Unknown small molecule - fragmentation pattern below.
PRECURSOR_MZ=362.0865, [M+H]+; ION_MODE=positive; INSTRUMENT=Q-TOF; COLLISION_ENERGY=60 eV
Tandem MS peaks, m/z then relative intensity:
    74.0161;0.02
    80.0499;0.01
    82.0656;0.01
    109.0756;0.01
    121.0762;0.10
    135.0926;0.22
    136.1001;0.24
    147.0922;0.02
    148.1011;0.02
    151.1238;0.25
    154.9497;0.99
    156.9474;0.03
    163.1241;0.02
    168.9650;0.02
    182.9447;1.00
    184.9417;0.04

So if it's [M+H]+, the molecule itself is 362.0865 - 1.0073 = 361.0792 Da.
Allowing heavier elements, C17H20BrN3O fits at +0.7 ppm (RDBE 9).
Diagnostic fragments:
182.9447 C7H4BrO+, loss of C10H17N3
154.9497 C6H4Br+, loss of C11H17N3O
151.1238 C9H15N2+, loss of C8H6BrNO
136.1001 C8H12N2+, loss of C9H9BrNO
135.0926 C8H11N2+, loss of C9H10BrNO
121.0762 C7H9N2+, loss of C10H12BrNO
Fragment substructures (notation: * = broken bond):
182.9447 *C(=O)c1cccc(Br)c1
154.9497 *c1cccc(Br)c1
121.0762 *c1nc(C(C)C)n(C)c1*
This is 5-(3-bromobenzoyl)-1-methyl-2-(propan-2-yl)-1H,4H,5H,6H,7H-imidazo[4,5-c]pyridine (C17H20BrN3O): CC(C)c1nc2c(n1C)CCN(C(=O)c1cccc(Br)c1)C2
